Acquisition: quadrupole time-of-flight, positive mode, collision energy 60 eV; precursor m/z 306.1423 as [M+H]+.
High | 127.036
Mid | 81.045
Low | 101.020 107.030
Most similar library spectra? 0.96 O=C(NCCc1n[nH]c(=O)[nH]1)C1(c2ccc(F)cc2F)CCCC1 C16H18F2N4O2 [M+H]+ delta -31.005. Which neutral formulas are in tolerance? C11H15N9O2 (+0.5 ppm), C8H19ClF3N7 (+2.5 ppm), C16H17F2N3O (+3.5 ppm), C11H23F3NO3P (-5.7 ppm); 26 CHNOPSFCl formulas within 10 ppm. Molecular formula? C16H17F2N3O. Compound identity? 1-(2,4-difluorophenyl)-N-[(1H-imidazol-2-yl)methyl]cyclopentane-1-carboxamide. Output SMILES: O=C(NCc1ncc[nH]1)C1(c2ccc(F)cc2F)CCCC1.
